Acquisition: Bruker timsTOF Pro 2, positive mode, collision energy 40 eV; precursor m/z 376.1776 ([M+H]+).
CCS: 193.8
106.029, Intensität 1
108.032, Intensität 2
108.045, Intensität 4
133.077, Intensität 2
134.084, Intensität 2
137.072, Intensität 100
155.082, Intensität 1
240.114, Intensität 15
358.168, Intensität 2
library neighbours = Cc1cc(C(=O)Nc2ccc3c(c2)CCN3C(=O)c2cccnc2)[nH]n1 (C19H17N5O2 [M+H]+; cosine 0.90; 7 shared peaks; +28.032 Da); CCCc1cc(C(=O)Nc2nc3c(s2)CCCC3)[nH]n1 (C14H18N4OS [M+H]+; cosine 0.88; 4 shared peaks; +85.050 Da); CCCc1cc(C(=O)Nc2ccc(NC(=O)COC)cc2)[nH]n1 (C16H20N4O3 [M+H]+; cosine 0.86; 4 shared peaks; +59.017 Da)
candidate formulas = C10H24ClF2N9O2 (-1.7 ppm), C21H21N5O2 (+2.1 ppm), C13H22F5N5O2 (+2.6 ppm), C14H31Cl2N3O4 (+3.1 ppm), C13H25F4N5OS (-3.4 ppm); 72 CHNOPSFCl formulas within 10 ppm
formula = C21H21N5O2
fragments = 240.114 C14H14N3O+; 137.072 C7H9N2O+; 108.045 C6H6NO+
smiles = c1(NC(=O)c2cc(CCC)n[nH]2)ccc2c(c1)CCN2C(=O)c1cccnc1
